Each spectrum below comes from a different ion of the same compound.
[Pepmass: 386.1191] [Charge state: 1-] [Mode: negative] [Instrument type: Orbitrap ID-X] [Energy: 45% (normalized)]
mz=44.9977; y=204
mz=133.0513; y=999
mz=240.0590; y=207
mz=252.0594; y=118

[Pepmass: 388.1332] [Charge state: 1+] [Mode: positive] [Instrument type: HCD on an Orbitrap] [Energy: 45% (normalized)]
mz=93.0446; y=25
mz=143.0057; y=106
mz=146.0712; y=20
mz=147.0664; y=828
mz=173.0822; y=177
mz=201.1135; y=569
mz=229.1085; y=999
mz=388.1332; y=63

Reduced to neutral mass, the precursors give 387.1264 from 386.1191 as [M-H]-, 387.1259 from 388.1332 as [M+H]+.
- Identify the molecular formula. C19H19ClFN5O
- Major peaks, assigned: from the [M+H]+ precursor, 229.1085 C12H13N4O+; 201.1135 C11H13N4+; 173.0822 C9H9N4+; 147.0664 C7H7N4+; 143.0057 C7H5ClF+
- SMILES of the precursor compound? O=C(NCc1ccc(F)c(Cl)c1)C1CCN(c2nnc3ccccn23)CC1
- Chemical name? N-[(3-CHLORO-4-FLUOROPHENYL)METHYL]-1-{[1,2,4]TRIAZOLO[4,3-A]PYRIDIN-3-YL}PIPERIDINE-4-CARBOXAMIDE
